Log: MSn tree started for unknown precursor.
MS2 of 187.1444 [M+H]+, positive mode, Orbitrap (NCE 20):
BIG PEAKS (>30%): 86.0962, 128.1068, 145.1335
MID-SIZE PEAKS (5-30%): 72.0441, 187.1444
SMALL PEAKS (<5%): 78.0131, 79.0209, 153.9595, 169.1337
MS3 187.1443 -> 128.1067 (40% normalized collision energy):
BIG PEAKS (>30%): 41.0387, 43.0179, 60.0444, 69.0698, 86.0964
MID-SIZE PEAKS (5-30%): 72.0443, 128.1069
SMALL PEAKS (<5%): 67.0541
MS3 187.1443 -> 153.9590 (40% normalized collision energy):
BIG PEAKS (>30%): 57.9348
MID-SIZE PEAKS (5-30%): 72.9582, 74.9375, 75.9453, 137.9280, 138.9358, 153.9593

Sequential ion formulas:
C9H19N2O2+ -(C2H5NO)-> C7H14NO+
Q: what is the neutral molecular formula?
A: C9H18N2O2
Q: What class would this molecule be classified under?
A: Organic acids and derivatives > Carboxylic acids and derivatives > Carboxylic acid derivatives
Q: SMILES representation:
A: CC(=O)NCCCCCNC(C)=O
Q: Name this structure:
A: N-(5-acetamidopentyl)acetamide
